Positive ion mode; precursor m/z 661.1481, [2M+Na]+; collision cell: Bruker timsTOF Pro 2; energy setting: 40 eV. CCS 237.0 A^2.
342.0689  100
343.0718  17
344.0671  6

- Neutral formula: C15H14FN3O2S
